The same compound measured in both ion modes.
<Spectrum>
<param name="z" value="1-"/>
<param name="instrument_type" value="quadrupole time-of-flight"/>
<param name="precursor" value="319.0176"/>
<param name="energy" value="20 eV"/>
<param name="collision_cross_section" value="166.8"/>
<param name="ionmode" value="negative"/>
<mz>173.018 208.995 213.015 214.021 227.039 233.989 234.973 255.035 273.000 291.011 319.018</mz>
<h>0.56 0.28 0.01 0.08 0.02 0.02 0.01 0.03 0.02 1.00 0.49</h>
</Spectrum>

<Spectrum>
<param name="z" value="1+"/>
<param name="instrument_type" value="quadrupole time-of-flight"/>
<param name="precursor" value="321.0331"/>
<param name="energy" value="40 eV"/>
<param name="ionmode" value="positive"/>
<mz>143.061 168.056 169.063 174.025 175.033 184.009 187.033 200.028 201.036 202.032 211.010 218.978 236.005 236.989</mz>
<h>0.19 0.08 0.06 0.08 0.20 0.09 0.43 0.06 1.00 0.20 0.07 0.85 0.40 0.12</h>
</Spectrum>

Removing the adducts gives 320.0249 from 319.0176 as [M-H]-, 320.0258 from 321.0331 as [M+H]+.
formula: C12H9ClN6OS
fragments: from the [M+H]+ precursor, 236.989 C10H6ClN2OS+, 218.978 C10H4ClN2S+, 202.032 C11H8NOS+, 187.033 C10H7N2S+, 175.033 C9H7N2S+
smiles: O=C(Cn1cnnn1)Nc1cccnc1-c1ccc(Cl)s1
